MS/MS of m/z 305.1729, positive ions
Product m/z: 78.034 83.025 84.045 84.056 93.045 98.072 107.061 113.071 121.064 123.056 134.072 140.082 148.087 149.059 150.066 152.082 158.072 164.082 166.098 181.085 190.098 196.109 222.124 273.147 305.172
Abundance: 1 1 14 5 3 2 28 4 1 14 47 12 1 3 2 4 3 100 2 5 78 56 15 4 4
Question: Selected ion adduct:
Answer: [M+H]+
Question: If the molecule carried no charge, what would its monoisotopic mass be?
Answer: 304.1648
Question: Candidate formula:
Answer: C14H20N6O2
Question: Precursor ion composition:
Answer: C14H21N6O2+
Question: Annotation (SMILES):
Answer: COc1cc(C)nc(N2CC(OC)CC2c2nc(C)n[nH]2)n1
Question: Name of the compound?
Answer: 4-methoxy-2-[(2S,4R)-4-methoxy-2-(3-methyl-1H-1,2,4-triazol-5-yl)pyrrolidin-1-yl]-6-methylpyrimidine
Question: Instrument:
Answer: Bruker timsTOF Pro 2
Question: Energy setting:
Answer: 40 eV
Question: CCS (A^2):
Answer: 168.5
